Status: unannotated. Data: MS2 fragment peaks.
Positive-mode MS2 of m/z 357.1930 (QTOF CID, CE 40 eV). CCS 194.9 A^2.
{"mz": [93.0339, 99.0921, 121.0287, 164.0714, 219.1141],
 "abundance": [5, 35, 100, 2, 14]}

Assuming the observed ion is [M+H]+, M is 357.1930 - 1.0073 = 356.1857 Da.
For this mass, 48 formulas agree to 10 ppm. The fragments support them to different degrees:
C12H24N10OS +0.6 ppm, 100%
C16H25FN4O4 -0.7 ppm, 100%
C17H29N2O4P -2.2 ppm, 100%
C19H24N4O3 +2.5 ppm, 100%
C18H29ClN2O3 -2.7 ppm, 100%
Tie-break: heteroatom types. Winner C19H24N4O3 (+2.5 ppm, RDBE 10); runner-up C12H24N10OS needs more element kinds.
Sub-formulas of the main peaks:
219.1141 C12H15N2O2+, loss of C7H10N2O
121.0287 C7H5O2+, loss of C12H20N4O
99.0921 C5H11N2+, loss of C14H14N2O3
93.0339 C6H5O+, loss of C13H20N4O2
Structural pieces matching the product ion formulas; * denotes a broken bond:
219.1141 *CN1CCN(C(=O)c2ccc(O)cc2)CC1
121.0287 *C(=O)c1ccc(O)cc1
99.0921 *CN1CCN(*)CC1
93.0339 *c1ccc(O)cc1
The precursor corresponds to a C19H24N4O3 species with structure O=C(c1ccc(O)cc1)N1CCN(Cc2nc(C3CCCC3)no2)CC1.
